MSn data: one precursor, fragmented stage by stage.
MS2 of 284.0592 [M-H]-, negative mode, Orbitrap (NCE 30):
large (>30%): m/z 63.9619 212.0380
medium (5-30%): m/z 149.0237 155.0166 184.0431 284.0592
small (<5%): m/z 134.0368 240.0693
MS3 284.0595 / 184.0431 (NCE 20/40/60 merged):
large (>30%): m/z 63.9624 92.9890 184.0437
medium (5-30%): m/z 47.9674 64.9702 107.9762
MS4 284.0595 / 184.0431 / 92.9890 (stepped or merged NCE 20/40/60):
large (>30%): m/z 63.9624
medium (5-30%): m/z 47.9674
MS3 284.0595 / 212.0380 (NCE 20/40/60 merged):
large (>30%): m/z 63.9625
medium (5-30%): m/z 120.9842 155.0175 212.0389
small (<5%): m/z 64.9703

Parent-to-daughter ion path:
C12H14NO5S-, minus C4H4O3 gives C8H10NO2S-, minus C7H7 gives CH3NO2S-
C12H14NO5S-, minus C3H4O2 gives C9H10NO3S-
- Suggest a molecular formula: C12H15NO5S
- What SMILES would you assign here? O=C(O)c1cccc(CS(=O)(=O)N2CCC(O)C2)c1
